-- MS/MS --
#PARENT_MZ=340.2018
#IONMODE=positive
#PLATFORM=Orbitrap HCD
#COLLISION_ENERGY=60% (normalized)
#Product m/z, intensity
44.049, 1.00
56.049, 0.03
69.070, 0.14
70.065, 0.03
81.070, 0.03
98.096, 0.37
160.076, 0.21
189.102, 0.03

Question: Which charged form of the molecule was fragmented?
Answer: [M+H]+
Question: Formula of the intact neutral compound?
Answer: C20H25N3O2
Question: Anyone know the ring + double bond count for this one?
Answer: 10
Question: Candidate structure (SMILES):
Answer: Cc1cc(C)cc(NC(=O)N2CCCC(COc3ccncc3)C2)c1
